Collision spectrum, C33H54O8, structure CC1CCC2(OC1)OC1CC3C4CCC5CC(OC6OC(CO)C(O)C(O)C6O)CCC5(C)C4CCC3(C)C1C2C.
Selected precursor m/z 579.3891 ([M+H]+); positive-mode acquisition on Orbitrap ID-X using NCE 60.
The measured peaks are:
# HIGH (> 30 %)
147.1165; 255.2109; 159.1165; 61.0281; 173.1325; 69.0695; 85.0281; 145.1008; 161.1323
# MID (5–30 %)
97.0280; 95.0851; 91.0385; 107.0852; 105.0697; 121.1008; 81.0697
